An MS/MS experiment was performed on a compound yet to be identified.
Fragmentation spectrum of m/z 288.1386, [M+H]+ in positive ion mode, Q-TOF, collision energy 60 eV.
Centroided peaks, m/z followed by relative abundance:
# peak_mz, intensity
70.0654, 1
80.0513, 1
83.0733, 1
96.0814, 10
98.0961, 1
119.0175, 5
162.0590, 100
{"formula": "C12H21N3O3S", "smiles": "C(c1nc(C(C)(C)C)no1)N(C)C1CCS(=O)(=O)C1", "name": "3-{[(3-tert-butyl-1,2,4-oxadiazol-5-yl)methyl](methyl)amino}-1lambda6-thiolane-1,1-dione"}
